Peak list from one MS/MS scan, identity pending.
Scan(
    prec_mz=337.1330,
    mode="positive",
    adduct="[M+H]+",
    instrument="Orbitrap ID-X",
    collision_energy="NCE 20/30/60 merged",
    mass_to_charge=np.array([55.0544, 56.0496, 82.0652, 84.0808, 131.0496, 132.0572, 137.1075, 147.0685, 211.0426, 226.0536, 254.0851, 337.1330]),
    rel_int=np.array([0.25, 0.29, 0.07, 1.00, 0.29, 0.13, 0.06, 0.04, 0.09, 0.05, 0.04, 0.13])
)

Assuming [M+H]+, what neutral mass results? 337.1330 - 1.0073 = 336.1257 Da.
Searched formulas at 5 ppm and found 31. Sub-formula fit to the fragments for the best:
C15H20N4O3S +0.3 ppm, 100%
C13H14F2N8O -0.4 ppm, 100%
C23H16N2O -1.6 ppm, 100%
C9H21N8O2PS +3.4 ppm, 100%
C15H20N4O3S and C23H16N2O explain the fragments about equally well. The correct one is C15H20N4O3S (+0.3 ppm, RDBE 8).
Sub-formulas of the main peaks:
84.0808 C5H10N+, loss of C10H11N3O3S; tetrahydropyridinium (piperidine type)
82.0652 C5H8N+, loss of C10H13N3O3S
56.0496 C3H6N+, loss of C12H15N3O3S
55.0544 C4H7+, loss of C11H14N4O3S
Fragment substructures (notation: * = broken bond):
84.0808 *C1CCNCC1
82.0652 *C1CCNCC1
Correct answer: CS(=O)(=O)c1cccc(OCc2cn(C3CCNCC3)nn2)c1 with formula C15H20N4O3S
